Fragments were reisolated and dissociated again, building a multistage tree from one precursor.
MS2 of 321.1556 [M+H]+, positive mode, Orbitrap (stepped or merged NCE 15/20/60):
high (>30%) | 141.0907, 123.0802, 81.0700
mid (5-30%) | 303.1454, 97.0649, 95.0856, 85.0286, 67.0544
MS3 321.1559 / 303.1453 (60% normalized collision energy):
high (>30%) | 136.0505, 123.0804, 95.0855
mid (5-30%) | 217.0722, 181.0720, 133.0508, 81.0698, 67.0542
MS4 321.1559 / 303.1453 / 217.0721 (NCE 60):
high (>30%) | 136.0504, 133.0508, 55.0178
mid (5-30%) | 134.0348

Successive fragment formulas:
C15H21N4O4+, minus H2O gives C15H19N4O3+, minus C5H10O gives C10H9N4O2+
formula	C15H20N4O4
smiles	Cn1ncc2c(=O)[nH]c(COC(=O)CCC3CCCCO3)nc21
